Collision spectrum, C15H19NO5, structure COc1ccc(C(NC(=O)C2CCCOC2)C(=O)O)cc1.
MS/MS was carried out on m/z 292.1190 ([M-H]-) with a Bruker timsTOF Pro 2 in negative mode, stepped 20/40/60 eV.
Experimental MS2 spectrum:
[93.0348 3] [C6H5O-]
[118.0299 11] [C7H4NO-]
[120.0456 54] [C7H6NO-]
[188.0718 4] [C11H10NO2-]
[202.0868 2] [C12H12NO2-]
[218.1187 100] [C13H16NO2-]
[230.1184 6] [C14H16NO2-]
[232.0986 3] [C13H14NO3-]
[233.1057 6] [C13H15NO3-]
[248.1291 46] [C14H18NO3-]
CCS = 188.7
